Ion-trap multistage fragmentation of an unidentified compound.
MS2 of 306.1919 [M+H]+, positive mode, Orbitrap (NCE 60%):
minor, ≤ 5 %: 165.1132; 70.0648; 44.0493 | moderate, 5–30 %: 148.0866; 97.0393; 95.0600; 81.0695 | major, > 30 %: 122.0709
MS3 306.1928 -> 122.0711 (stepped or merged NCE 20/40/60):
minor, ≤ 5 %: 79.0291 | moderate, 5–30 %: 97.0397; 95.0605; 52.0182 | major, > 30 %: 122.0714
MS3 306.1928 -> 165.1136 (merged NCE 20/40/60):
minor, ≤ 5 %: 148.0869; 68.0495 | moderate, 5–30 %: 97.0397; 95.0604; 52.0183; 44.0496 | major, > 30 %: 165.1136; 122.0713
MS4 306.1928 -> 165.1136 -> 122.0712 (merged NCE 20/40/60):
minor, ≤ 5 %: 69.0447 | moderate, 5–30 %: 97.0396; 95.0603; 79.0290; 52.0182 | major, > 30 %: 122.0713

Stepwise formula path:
C15H24N5O2+ -(C9H16N2O2)-> C6H8N3+
C15H24N5O2+ -(C7H11NO2)-> C8H13N4+ -(C2H5N)-> C6H8N3+
Formula	C15H23N5O2
Smiles	O=C(NC1CCC(O)CC1)N1CCN(c2cnccn2)CC1
